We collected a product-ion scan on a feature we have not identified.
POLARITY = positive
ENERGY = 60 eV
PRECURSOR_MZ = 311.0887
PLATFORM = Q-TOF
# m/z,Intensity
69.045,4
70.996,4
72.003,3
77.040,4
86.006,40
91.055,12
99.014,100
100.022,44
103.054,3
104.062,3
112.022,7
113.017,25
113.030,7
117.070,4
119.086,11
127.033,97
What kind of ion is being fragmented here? [M+H]+
Empirical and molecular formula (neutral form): C14H18N2O2S2
Proposed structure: Cc1cc(C)c(S(=O)(=O)NCc2cnc(C)s2)c(C)c1
What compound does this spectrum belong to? 2,4,6-trimethyl-N-[(2-methyl-1,3-thiazol-5-yl)methyl]benzene-1-sulfonamide
